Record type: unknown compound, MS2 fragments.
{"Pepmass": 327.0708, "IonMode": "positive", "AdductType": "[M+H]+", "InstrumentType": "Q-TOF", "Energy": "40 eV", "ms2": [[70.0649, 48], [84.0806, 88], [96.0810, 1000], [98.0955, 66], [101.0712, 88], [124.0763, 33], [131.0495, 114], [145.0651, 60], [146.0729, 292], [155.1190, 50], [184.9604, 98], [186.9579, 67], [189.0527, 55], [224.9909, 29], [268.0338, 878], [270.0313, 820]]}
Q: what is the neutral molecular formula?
C14H19BrN2O2
Output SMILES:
CNC(=O)CN1CCC(Oc2cccc(Br)c2)CC1
